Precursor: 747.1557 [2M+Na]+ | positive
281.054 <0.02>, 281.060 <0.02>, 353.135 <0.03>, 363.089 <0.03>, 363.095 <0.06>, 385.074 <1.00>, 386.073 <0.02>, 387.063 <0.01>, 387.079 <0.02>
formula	C16H15FN4O3S
instrument	Bruker timsTOF Pro 2
collision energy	20/40/60 eV combined
ccs	248.9
